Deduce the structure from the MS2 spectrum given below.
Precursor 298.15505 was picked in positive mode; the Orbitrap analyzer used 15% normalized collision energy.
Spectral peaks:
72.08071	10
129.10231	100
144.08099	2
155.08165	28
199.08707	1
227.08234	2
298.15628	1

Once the [M+H]+ adduct is accounted for, M = 298.15505 - 1.0073 = 297.1478 Da.
11 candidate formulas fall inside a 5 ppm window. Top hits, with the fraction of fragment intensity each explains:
C17H19N3O2 +0.2 ppm, 100%
C8H21FN7O2P -0.2 ppm, 100%
C9H21ClFN7O -0.8 ppm, 80%
C14H20FN3O3 -3.7 ppm, 99%
Tie-break: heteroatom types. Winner C17H19N3O2 (+0.2 ppm, RDBE 10); runner-up C8H21FN7O2P needs more element kinds.
Going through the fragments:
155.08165 C7H11N2O2+, loss of C10H9N
129.10231 C6H13N2O+, loss of C11H7NO
72.08071 C4H10N+, loss of C13H10N2O2
Candidate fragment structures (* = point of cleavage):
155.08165 *C(=O)NCC(=O)N1CCCC1
129.10231 *NCC(=O)N1CCCC1
72.08071 *N1CCCC1
The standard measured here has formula C17H19N3O2 and structure O=C(NCC(=O)N1CCCC1)Nc1ccc2ccccc2c1.
